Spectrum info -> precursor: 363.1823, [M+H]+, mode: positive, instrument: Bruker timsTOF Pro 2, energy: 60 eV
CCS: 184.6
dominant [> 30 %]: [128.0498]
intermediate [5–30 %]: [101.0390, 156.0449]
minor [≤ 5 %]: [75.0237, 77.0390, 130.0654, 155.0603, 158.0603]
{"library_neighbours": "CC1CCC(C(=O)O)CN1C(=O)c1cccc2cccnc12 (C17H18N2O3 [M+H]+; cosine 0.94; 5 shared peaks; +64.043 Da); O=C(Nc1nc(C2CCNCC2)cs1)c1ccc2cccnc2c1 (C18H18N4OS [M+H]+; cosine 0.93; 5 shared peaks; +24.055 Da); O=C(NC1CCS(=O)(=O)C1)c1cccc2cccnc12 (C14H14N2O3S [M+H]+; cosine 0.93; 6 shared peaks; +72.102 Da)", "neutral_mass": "362.1743", "candidate_formulas": "C10H25ClF2N8O2 (-1.9 ppm), C21H22N4O2 (+2.1 ppm), C20H27ClN2O2 (-3.0 ppm), C14H27FN6S2 (+7.6 ppm), C10H28ClFN8OS (-8.0 ppm); 67 CHNOPSFCl formulas within 10 ppm", "formula": "C21H22N4O2", "precursor_ion": "C21H23N4O2+", "rdbe": "13", "smiles": "CC(C)c1nnc(C23CCC2CCN3C(=O)c2cnc3ccccc3c2)o1"}
